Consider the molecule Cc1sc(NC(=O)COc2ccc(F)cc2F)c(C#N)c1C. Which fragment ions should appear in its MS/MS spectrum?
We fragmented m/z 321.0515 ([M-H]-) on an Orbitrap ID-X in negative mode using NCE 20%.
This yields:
129.0151 15
152.0167 3 C7H6NOS-
166.0301 15
263.0450 4 C13H9F2N2S-
273.0494 90 C14H10FN2OS-
301.0442 27 C15H10FN2O2S-
321.0504 100 C15H11F2N2O2S-
